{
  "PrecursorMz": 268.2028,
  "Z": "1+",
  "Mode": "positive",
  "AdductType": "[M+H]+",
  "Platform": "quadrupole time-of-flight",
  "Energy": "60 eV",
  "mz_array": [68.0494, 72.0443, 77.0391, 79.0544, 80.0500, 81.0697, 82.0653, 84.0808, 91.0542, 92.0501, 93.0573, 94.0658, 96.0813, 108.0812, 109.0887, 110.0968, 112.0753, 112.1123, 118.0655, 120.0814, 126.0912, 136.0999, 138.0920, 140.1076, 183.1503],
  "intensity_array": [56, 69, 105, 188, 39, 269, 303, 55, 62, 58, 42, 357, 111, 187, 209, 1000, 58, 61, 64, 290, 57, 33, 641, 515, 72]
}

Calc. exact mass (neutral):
267.1947
The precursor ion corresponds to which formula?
C14H26N3O2+
Annotate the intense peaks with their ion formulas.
140.1076 C8H14NO+, 138.0920 C8H12NO+, 110.0968 C7H12N+
Loss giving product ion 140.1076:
C6H12N2O
Give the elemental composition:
C14H25N3O2
Present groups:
amide; tertiary amine; piperidine
Connectivity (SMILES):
C=CCNC(=O)C(C)N1CCC(C(=O)NCC)CC1
Name:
N-ethyl-1-{1-[(prop-2-en-1-yl)carbamoyl]ethyl}piperidine-4-carboxamide
